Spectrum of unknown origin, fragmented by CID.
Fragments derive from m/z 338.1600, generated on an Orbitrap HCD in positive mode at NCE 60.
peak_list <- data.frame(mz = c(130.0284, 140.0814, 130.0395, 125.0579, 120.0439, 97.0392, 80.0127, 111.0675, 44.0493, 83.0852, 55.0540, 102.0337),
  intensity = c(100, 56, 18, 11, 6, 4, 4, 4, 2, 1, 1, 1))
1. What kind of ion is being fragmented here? [M+H]+
2. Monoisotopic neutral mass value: 337.1539
3. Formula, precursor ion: C18H20N5O2+
4. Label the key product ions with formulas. 140.0814 C6H10N3O+; 130.0395 C7H4N3+; 130.0284 C8H4NO+; 125.0579 C5H7N3O+; 120.0439 C7H6NO+
5. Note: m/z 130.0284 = C8H4NO+
6. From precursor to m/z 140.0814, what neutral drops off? C12H10N2O
7. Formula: C18H19N5O2
8. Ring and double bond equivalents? 12
9. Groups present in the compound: amide; aniline nitrogen; nitrile; benzene ring; pyrrolidine
10. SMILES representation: C1(Oc2ccc(N(C)C)nn2)CCN(C(=O)c2cccc(C#N)c2)C1
